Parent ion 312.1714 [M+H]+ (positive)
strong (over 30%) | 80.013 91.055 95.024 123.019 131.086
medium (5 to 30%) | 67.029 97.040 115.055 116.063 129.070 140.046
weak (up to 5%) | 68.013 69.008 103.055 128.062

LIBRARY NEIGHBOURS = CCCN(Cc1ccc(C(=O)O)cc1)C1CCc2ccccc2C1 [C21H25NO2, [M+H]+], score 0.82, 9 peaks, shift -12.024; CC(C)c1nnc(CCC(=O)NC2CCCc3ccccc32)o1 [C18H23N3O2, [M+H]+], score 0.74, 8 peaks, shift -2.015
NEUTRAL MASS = 311.1634
FORMULA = C18H21N3O2
DIAGNOSTIC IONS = 91.055 = benzyl/tropylium
RDBE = 10
SMILES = C(CC)n1nc(C(=O)NC2CCCc3ccccc32)ccc1=O
NAME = 6-oxo-1-propyl-N-(1,2,3,4-tetrahydronaphthalen-1-yl)-1,6-dihydropyridazine-3-carboxamide
INSTRUMENT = Bruker timsTOF Pro 2
COLLISION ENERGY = 60 eV
CCS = 182.2
